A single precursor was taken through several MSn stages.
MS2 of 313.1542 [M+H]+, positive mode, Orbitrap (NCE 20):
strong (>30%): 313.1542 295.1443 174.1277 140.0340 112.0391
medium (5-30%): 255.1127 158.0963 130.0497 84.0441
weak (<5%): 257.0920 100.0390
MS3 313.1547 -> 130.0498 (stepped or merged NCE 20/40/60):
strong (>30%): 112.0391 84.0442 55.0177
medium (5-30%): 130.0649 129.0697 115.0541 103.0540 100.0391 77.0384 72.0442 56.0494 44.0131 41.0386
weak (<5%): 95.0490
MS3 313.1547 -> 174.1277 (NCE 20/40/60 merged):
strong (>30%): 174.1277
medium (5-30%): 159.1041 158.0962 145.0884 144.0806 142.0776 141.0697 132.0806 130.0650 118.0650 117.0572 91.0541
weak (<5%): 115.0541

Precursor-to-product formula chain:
C18H21N2O3+ -(C6H5NO3)-> C12H16N+
Deduce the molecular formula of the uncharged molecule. C18H20N2O3. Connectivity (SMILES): CC1=CC(C)(C)N(C(=O)CN2C(=O)CCC2=O)c2ccccc21.
